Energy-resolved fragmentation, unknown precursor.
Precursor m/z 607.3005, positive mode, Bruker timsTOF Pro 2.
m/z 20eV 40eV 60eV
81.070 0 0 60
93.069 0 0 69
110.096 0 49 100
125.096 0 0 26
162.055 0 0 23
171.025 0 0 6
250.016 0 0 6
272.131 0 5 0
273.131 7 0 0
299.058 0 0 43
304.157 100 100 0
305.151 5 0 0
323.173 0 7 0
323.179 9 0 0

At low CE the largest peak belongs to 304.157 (C17H22NO4+); by high CE, 110.096 (C7H12N+) is largest.
ADDUCT	[2M+H]+
FRAGMENTS	304.157 C17H22NO4+; 162.055 C9H8NO2+; 125.096 C8H13O+; 110.096 C7H12N+; 93.069 C7H9+; 81.070 C6H9+
FORMULA	C17H21NO4
SMILES	C1(OC)CC(NC(=O)Cc2cccc(C(=O)O)c2)C12CCC2
